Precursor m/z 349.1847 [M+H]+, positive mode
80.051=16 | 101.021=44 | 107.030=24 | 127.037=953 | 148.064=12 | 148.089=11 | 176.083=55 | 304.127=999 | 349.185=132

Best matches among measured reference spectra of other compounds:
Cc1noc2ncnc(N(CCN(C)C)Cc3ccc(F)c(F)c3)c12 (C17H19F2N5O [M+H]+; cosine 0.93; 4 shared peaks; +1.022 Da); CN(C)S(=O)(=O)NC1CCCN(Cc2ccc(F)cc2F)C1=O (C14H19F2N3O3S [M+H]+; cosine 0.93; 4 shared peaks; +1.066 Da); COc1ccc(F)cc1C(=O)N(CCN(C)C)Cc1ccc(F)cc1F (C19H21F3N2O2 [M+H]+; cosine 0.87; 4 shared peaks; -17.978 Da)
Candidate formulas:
C16H28O8 (-2.9 ppm), C12H24F4N4O3 (-3.0 ppm), C18H22F2N4O (+3.6 ppm), C12H24N6O6 (+4.9 ppm), C14H28ClF3N2O2 (-4.9 ppm); 42 CHNOPSFCl formulas within 10 ppm
Elemental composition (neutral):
C18H22F2N4O
Fragment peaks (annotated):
304.127 C16H16F2N3O+; 176.083 C9H10N3O+; 127.037 C7H5F2+
Inferred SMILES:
C(=O)(c1ccnc(NC)c1)N(CCN(C)C)Cc1ccc(F)c(F)c1
Which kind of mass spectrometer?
Bruker timsTOF Pro 2
Energy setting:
stepped 20/40/60 eV
Collision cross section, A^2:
185.4
